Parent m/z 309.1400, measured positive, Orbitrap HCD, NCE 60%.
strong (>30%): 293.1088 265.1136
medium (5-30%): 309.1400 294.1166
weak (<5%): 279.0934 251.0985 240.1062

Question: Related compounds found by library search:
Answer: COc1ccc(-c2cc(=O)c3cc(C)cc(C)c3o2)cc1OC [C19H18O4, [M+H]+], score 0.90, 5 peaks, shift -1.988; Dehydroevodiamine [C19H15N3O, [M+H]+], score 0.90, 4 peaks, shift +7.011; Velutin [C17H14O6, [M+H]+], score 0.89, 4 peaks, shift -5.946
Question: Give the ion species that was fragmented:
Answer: [M+H]+
Question: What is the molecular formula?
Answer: C19H17FN2O
Question: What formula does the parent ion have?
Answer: C19H18FN2O+
Question: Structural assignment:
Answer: c1ccc2c3c(c(C)nc2c1F)CCN3c1cccc(OC)c1
